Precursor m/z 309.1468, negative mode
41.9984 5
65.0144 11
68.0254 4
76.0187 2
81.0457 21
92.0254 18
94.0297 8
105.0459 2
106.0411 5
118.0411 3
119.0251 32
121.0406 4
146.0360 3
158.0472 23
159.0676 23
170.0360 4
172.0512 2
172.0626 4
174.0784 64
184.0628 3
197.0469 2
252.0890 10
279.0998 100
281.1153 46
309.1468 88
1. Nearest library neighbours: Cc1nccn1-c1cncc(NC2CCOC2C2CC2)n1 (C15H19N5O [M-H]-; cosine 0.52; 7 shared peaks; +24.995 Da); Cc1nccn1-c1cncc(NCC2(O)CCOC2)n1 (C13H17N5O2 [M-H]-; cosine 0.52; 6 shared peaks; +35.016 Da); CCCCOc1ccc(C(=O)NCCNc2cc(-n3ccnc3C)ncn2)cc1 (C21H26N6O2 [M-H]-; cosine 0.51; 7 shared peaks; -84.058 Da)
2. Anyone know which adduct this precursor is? [M-H]-
3. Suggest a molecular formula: C16H18N6O
4. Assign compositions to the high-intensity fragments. 281.1153 C14H13N6O-; 279.0998 C14H11N6O-; 174.0784 C8H8N5-; 159.0676 C8H7N4-; 158.0472 C7H4N5-; 119.0251 C6H3N2O-; 92.0254 C4H2N3-; 81.0457 C4H5N2-
5. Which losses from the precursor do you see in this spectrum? C2H4 (ethylene) to 281.1153
6. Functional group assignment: pyridine; imidazole; pyrimidine
7. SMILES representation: CCOc1ccc(CNc2cc(-n3ccnc3C)ncn2)cn1
8. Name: N-[(6-ethoxypyridin-3-yl)methyl]-6-(2-methyl-1H-imidazol-1-yl)pyrimidin-4-amine
9. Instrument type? Orbitrap ID-X, MSn scans merged into one pseudo-MS2
10. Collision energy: NCE 20/40/45/60 merged
